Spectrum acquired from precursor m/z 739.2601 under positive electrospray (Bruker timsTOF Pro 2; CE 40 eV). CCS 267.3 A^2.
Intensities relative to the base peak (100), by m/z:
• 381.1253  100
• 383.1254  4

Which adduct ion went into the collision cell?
[2M+Na]+
Monoisotopic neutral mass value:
358.1351
What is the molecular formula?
C19H22N2O3S
In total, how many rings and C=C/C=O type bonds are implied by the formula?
10
